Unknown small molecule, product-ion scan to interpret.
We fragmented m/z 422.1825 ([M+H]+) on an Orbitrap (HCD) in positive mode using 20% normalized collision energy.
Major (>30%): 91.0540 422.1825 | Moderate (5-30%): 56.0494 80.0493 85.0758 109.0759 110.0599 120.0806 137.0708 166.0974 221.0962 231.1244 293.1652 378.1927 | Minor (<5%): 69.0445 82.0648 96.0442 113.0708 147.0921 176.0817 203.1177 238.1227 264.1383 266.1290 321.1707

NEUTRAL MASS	421.1750
PRECURSOR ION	C22H24N5O4+
FRAGMENTS	378.1927 C21H24N5O2+; 120.0806 C8H10N+; 91.0540 C7H7+; 80.0493 C5H6N+; 56.0494 C3H6N+
NEUTRAL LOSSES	CO2 (carbon dioxide) to 378.1927
DIAGNOSTIC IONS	91.0540 = benzyl/tropylium
FORMULA	C22H23N5O4
RDBE	14
GROUPS	amide, carbamate, benzene ring
SMILES	O=C(NCC(=O)N1CC(n2cc(COc3ccccc3)nn2)C1)OCc1ccccc1
